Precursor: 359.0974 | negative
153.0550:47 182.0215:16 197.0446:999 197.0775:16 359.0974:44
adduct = [M-H]-
formula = C15H20O10
fragments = 197.0446 C9H9O5-; 153.0550 C8H9O3-
class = Tannins
groups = carboxylic acid; alcohol; methoxy; glycoside; benzene ring
name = Glucosyringic acid
smiles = COc1cc(C(=O)O)cc(OC)c1OC1OC(CO)C(O)C(O)C1O
instrument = Orbitrap ID-X
collision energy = NCE 20%
